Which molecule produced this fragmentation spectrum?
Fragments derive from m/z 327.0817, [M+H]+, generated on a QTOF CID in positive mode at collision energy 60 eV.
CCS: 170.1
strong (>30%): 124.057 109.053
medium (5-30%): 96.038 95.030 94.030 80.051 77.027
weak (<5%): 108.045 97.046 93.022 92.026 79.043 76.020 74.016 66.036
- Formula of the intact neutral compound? C14H15FN2O4S
- Report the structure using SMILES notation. COc1ccc(S(=O)(=O)N(CCO)c2cccc(F)c2)cn1
